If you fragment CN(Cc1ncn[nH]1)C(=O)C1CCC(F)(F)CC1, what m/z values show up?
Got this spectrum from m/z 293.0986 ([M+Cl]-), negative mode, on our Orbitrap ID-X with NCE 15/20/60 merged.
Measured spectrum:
257.122 100 C11H15F2N4O-
111.067 13 C4H7N4-
156.082 9
136.076 7
134.060 4
293.099 2
